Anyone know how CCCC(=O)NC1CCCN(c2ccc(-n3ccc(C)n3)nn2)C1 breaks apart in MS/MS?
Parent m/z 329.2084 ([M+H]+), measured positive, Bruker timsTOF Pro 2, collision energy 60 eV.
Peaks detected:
s 30-100%:
242.140 [C13H16N5+]	214.109 [C11H12N5+]	200.094 [C10H10N5+]	188.094 [C9H10N5+]	146.072 [C8H8N3+]	132.057 [C7H6N3+]	84.081 [C5H10N+]	79.029 [C4H3N2+]
m 5-30%:
173.083 [C9H9N4+]	160.086	147.079	120.056 [C6H6N3+]	107.049 [C7H7O+]	106.041 [C5H4N3+]	105.045 [C6H5N2+]	83.061 [C4H7N2+]
